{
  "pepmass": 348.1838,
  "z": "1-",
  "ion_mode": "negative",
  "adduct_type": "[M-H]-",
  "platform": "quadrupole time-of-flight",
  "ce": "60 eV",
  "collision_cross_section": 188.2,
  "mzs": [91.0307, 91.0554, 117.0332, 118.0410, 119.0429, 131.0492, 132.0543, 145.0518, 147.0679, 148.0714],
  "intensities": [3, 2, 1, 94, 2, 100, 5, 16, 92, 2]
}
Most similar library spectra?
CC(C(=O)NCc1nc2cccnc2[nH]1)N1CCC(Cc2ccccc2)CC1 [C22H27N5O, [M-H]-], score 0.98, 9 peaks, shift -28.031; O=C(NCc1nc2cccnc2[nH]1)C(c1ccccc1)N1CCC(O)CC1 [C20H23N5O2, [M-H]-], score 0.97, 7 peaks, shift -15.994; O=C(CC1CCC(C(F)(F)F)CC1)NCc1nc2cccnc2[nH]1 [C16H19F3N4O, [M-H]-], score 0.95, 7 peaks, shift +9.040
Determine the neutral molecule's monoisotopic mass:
349.1903
Suggest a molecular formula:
C20H23N5O
Annotated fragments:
147.0679 C7H7N4-, 145.0518 C7H5N4-, 131.0492 C9H7O-, 118.0410 C6H4N3-
Annotated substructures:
amide; tertiary amine; benzene ring; pyridine; piperidine; imidazole
Translate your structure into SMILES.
O=C(NCc1nc2cccnc2[nH]1)C1CCCCN1Cc1ccccc1
